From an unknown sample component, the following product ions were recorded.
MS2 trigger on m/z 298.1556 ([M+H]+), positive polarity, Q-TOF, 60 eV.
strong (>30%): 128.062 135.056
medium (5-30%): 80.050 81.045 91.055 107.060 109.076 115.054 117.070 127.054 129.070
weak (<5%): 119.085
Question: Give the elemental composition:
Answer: C17H19N3O2
Question: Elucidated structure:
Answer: O=C(NC1c2ccccc2CCC1O)c1cnn2c1CCC2
Question: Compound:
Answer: rac-N-[(1R,2S)-2-hydroxy-1,2,3,4-tetrahydronaphthalen-1-yl]-4H,5H,6H-pyrrolo[1,2-b]pyrazole-3-carboxamide
